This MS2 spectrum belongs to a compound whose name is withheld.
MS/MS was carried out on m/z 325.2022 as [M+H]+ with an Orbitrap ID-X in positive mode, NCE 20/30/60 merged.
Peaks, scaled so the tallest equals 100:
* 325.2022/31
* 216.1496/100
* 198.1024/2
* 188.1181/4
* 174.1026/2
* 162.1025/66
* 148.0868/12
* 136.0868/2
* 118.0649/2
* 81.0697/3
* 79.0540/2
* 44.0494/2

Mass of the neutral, [M+H]+ basis: 325.2022 - 1.0073 = 324.1949 Da
Elemental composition C19H24N4O (-0.3 ppm, RDBE 10), picked from 12 formulas within 5 ppm.
Diagnostic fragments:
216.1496 C13H18N3+, loss of C6H7NO
188.1181 C11H14N3+, loss of C8H11NO
162.1025 C9H12N3+, loss of C10H13NO
148.0868 C8H10N3+, loss of C11H15NO
81.0697 C6H9+, loss of C13H16N4O
Fragment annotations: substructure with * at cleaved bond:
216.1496 *CC1CCCN(c2cc(C3CC3)ncn2)C1
188.1181 *CCCN(C*)c1cc(C2CC2)ncn1
This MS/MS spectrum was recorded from Cc1cccc(OCC2CCCN(c3cc(C4CC4)ncn3)C2)n1, which has the formula C19H24N4O.
